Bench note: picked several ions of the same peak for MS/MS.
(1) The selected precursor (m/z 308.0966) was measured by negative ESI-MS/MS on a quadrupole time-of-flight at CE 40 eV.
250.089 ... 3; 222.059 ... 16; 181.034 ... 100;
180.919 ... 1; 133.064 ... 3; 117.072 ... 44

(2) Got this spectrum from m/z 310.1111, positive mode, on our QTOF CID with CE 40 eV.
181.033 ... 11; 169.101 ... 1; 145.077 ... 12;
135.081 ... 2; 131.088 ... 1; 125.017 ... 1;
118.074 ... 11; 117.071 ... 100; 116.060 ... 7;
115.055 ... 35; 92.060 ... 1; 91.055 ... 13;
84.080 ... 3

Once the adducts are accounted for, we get 309.1039 from 308.0966 as [M-H]-; 309.1038 from 310.1111 as [M+H]+.
formula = C15H19NO4S
fragments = from the [M+H]+ precursor, 181.033 C9H9O2S+, 117.071 C9H9+, 115.055 C9H7+, 91.055 C7H7+, 84.080 C5H10N+
smiles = O=C(O)CN(C1CCC1)S(=O)(=O)c1ccc2c(c1)CCC2
